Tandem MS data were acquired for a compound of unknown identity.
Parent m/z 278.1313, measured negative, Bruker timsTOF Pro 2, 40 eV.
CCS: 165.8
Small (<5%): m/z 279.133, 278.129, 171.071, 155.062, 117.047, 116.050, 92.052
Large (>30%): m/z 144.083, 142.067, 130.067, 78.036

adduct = [M-H]-
formula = C17H17N3O
groups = amide; benzene ring; pyridine; indole
smiles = Cc1cccc2c(CC(=O)NCc3cccnc3)c[nH]c12
name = 2-(7-methyl-1H-indol-3-yl)-N-[(pyridin-3-yl)methyl]acetamide
